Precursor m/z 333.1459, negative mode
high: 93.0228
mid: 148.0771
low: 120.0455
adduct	[M-H]-
formula	C17H22N2O5
fragments	148.0771 C9H10NO-, 93.0228 C5H3NO-
rdbe	8
smiles	O=C(NC(C(=O)O)C1CCCOC1)c1ccnc(OC2CCC2)c1
instrument	Bruker timsTOF Pro 2
collision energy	60 eV
ccs	191.2
